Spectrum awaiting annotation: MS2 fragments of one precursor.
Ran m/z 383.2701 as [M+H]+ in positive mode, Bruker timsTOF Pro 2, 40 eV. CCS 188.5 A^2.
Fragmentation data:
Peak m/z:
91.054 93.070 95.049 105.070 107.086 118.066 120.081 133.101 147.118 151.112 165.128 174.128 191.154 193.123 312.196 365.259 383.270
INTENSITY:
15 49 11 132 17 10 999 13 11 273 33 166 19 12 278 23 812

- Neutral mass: 382.2620
- Which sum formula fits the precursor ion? C24H35N2O2+
- Assign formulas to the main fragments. 312.196 C20H26NO2+, 174.128 C12H16N+, 165.128 C11H17O+, 151.112 C10H15O+, 120.081 C8H10N+, 105.070 C8H9+, 93.070 C7H9+
- Deduce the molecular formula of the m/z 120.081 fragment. C8H10N+
- Losses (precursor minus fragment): C4H9N (pyrrolidine) to 312.196
- Composition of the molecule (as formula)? C24H34N2O2
- How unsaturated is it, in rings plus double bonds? 9
- Substructures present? amide; alcohol; tertiary amine; benzene ring; pyrrolidine
- Candidate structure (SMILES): O=C(CC12CC3CC(CC(O)(C3)C1)C2)NCc1ccccc1CN1CCCC1
